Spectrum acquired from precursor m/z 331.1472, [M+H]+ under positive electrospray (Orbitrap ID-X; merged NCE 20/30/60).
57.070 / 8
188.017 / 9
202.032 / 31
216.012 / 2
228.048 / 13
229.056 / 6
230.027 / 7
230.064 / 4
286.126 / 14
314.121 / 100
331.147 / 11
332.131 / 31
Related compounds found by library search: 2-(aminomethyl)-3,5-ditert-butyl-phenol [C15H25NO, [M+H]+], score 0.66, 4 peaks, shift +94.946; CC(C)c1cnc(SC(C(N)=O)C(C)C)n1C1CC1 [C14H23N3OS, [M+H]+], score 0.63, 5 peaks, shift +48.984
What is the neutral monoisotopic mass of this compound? 330.1402
From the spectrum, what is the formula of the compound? C18H22N2O2S
Annotated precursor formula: C18H23N2O2S+
Diagnostic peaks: 57.070 = butyl cation
Compound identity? 7-tert-butyl-2-(furan-2-yl)-1,2,5,6,7,8-hexahydro[1]benzothieno[2,3-d]pyrimidin-4-ol
Report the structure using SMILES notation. CC(C)(C)C1CCc2c(sc3c2C(=O)NC(c2ccco2)N3)C1
